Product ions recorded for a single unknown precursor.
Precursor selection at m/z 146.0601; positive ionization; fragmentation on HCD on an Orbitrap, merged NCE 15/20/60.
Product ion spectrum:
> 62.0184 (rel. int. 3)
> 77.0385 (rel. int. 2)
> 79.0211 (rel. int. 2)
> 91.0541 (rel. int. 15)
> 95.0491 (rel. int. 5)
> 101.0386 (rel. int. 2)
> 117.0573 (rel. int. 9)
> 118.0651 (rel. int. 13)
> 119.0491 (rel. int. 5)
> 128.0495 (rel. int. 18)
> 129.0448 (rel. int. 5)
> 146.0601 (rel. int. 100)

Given [M+H]+, one obtains M = 146.0601 - 1.0073 = 145.0528 Da.
Only C9H7NO satisfies the 5 ppm criterion, deviating by +0.4 ppm (RDBE 7).
Fragment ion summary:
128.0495 C9H6N+, loss of water (H2O)
118.0651 C8H8N+, loss of carbon monoxide (CO)
117.0573 C8H7N+, loss of CHO
Assign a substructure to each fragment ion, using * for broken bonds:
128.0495 *c1cccc2cccnc12
Annotated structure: 8-HYDROXYQUINOLINE (C9H7NO), Oc1cccc2cccnc12
Which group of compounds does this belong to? Organoheterocyclic compounds > Quinolines and derivatives > 8-hydroxyquinolines
